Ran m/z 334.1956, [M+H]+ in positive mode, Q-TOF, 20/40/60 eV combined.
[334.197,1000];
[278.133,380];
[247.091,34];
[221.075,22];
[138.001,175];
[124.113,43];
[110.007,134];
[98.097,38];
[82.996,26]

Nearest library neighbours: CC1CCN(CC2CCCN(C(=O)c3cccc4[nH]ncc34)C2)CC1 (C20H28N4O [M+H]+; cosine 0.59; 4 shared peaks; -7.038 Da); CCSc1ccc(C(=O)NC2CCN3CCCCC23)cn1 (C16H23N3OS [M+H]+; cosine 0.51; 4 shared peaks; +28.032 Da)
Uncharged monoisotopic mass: 333.1875
Formula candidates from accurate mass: C18H27N3OS (+2.5 ppm), C20H25F2NO (-6.3 ppm), C9H26F2N7O2P (+8.9 ppm); 27 CHNOPSFCl formulas within 10 ppm
Composition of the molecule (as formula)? C18H27N3OS
Determine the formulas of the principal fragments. 278.133 C14H20N3OS+; 138.001 C6H4NOS+; 110.007 C5H4NS+
Neutral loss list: C4H8 (butene) to 278.133
Which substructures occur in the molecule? amide; tertiary amine; thioether; pyridine; pyrrolidine
Common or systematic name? 3-[2-(tert-butylsulfanyl)pyridine-4-carbonyl]-9-methyl-3,9-diazabicyclo[4.2.1]nonane
Report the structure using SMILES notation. CN1C2CCC1CN(C(=O)c1ccnc(SC(C)(C)C)c1)CC2
